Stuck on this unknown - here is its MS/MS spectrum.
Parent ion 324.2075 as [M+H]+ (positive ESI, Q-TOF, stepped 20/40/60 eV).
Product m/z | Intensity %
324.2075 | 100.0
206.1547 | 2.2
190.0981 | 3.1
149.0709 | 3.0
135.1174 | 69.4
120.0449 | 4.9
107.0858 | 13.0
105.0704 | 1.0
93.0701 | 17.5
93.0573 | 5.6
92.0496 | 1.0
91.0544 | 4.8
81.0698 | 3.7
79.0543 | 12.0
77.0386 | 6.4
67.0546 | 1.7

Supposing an [M+H]+ ion, M works out to 324.2075 - 1.0073 = 323.2002 Da.
Formula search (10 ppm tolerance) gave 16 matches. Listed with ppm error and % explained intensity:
C20H25N3O +1.4 ppm, 98%
C17H26FN3O2 -2.1 ppm, 98%
C18H30NO2P -3.7 ppm, 96%
C17H29N3OS -9.0 ppm, 98%
Candidate C20H25N3O preferred (+1.4 ppm, RDBE 10); candidates such as C17H26FN3O2 achieve the same coverage only with more heteroatom kinds.
Observed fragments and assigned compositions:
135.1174 C10H15+, loss of C10H11N3O
120.0449 C7H6NO+, loss of C13H20N2
107.0858 C8H11+, loss of C12H15N3O
93.0701 C7H9+, loss of C13H17N3O
93.0573 C6H7N+, loss of C14H19N2O
79.0543 C6H7+, loss of C14H19N3O
77.0386 C6H5+, loss of C14H21N3O
The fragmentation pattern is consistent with C12CC3CC(C1)CC(N(CCC#N)C(=O)Cc1cccnc1)(C3)C2, formula C20H25N3O.
Similar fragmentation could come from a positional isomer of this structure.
